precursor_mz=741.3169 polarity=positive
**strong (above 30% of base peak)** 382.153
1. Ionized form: [2M+Na]+
2. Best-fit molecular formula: C22H21N3O2
3. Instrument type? Bruker timsTOF Pro 2
4. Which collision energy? 20/40/60 eV combined
5. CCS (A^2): 263.1
